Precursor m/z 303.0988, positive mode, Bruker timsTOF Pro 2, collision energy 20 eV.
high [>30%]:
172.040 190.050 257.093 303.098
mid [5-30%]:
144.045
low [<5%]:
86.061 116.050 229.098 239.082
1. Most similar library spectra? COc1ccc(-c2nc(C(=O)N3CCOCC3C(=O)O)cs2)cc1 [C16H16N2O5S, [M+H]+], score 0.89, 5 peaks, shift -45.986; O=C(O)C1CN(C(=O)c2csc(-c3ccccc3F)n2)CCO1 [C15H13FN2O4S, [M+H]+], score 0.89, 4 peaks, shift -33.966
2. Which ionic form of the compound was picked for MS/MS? [M+H]+
3. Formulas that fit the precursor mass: C14H19ClO5 (-1.9 ppm), C15H14N2O5 (+4.1 ppm), C7H19ClN6O3S (-4.2 ppm), C15H15ClN4O (-6.3 ppm), C10H14F4N2O4 (+8.5 ppm); 53 CHNOPSFCl formulas within 10 ppm
4. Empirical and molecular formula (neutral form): C15H14N2O5
5. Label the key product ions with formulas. 257.093 C14H13N2O3+; 172.040 C10H6NO2+; 144.045 C9H6NO+
6. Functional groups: carboxylic acid; amide; benzene ring; pyridine
7. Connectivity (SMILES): O=C(NC1CCOC1C(=O)O)c1cc(O)nc2ccccc12
